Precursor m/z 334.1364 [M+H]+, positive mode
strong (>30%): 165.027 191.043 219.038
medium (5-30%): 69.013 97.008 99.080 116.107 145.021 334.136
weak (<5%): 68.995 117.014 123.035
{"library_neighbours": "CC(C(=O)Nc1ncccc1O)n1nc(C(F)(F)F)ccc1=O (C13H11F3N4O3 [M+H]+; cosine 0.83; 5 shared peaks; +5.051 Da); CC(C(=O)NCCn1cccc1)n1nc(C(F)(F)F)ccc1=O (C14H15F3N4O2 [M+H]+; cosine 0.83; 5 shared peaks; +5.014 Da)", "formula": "C14H18F3N3O3", "fragments": "219.038 C8H6F3N2O2+; 191.043 C7H6F3N2O+; 165.027 C5H4F3N2O+; 145.021 C5H3F2N2O+; 99.080 C6H11O+", "rdbe": "6", "groups": "amide; trifluoromethyl", "smiles": "C(F)(F)(F)c1ccc(=O)n(C(C)C(=O)NCC2CCOCC2)n1", "instrument": "Orbitrap ID-X, MSn scans merged into one pseudo-MS2", "collision_energy": "NCE 15/20/40/60 merged"}
